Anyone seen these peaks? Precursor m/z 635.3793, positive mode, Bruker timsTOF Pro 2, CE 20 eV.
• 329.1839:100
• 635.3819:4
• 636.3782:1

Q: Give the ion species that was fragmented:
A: [2M+Na]+
Q: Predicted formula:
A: C17H26N2O3
